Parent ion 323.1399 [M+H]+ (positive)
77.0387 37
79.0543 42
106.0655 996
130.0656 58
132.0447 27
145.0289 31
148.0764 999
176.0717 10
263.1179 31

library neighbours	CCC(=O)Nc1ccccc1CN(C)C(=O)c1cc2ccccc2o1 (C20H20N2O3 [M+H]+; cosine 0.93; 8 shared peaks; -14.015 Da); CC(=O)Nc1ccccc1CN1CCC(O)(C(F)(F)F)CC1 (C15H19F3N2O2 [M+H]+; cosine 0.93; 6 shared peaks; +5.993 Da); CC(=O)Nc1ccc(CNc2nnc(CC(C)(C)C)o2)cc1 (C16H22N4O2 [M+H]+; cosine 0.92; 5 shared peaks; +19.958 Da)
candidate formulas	C19H18N2O3 (+2.7 ppm), C13H20F2N2O5 (-4.4 ppm), C17H15FN6 (-5.0 ppm); 48 CHNOPSFCl formulas within 10 ppm
formula	C19H18N2O3
fragments	148.0764 C9H10NO+; 130.0656 C9H8N+; 106.0655 C7H8N+; 79.0543 C6H7+; 77.0387 C6H5+
name	N-[(2-acetamidophenyl)methyl]-N-methyl-1-benzofuran-2-carboxamide
smiles	CC(=O)Nc1ccccc1CN(C)C(=O)c1cc2ccccc2o1
instrument	Bruker timsTOF Pro 2
collision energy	stepped 20/40/60 eV
ccs	176.3
